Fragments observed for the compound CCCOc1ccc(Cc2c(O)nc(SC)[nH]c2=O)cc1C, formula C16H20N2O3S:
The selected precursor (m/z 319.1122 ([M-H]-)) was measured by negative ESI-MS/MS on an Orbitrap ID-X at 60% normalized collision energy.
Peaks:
123.020  100% "C5H3N2O2-"
230.070  92% "C12H10N2O3-"
184.064  89% "C11H8N2O-"
227.119  79% "C14H15N2O-"
183.057  57% "C11H7N2O-"
229.062  38% "C12H9N2O3-"
159.045  22%
107.050  21% "C7H7O-"
158.061  21%
273.125  20% "C15H17N2O3-"
261.034  15% "C12H9N2O3S-"
215.047  12%
78.022  11% "C4H2N2-"
173.025  9%
41.998  9% "CNO-"
41.014  9%
139.015  9%
160.053  9%
68.998  8%
96.009  8% "C4H2NO2-"
